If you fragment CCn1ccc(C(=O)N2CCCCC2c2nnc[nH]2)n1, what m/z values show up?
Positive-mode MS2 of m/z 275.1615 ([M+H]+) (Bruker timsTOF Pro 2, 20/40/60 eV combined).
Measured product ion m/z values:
m/e:
84.0819; 95.0250; 123.0560; 136.0877; 192.0888; 206.1294; 275.1620
int:
6; 53; 100; 6; 2; 12; 53
ion:
C5H10N+; C4H3N2O+; C6H7N2O+; C7H10N3+; -; C11H16N3O+; C13H19N6O+
